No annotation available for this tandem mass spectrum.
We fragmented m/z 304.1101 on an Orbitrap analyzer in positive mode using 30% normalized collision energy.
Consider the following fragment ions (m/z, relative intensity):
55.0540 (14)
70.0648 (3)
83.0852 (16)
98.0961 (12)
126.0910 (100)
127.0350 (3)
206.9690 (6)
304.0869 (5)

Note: [M+H]+ assumed; M = 304.1101 - 1.0073 = 303.1028 Da.
Formula: C17H18ClNO2, +0.7 ppm, RDBE 9 (one of 20 candidates at 5 ppm).
MS2 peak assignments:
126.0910 C7H12NO+, loss of C10H7ClO
98.0961 C6H12N+, loss of C11H7ClO2
83.0852 C6H11+, loss of C11H8ClNO2
55.0540 C4H7+, loss of C13H12ClNO2
Fragments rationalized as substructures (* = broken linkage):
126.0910 *C(=O)N1CCCCCC1
98.0961 *N1CCCCCC1
83.0852 *CCCCCC*
It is 1-chloro-2-naphthyl 1-azepanecarboxylate, C17H18ClNO2; SMILES string O=C(Oc1ccc2ccccc2c1Cl)N1CCCCCC1.
